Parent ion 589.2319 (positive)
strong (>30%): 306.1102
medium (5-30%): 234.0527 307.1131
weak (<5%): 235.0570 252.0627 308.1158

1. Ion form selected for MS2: [2M+Na]+
2. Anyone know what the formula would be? C17H17NO3
3. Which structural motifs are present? ester, benzene ring, pyridine
4. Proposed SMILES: C=CCCOC(=O)c1cc(-c2ccccc2)c(C)[nH]c1=O
5. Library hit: but-3-en-1-yl 6-methyl-2-oxo-5-phenyl-1,2-dihydropyridine-3-carboxylate
6. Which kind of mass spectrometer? Bruker timsTOF Pro 2
7. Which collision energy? 40 eV
8. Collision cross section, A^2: 264.8
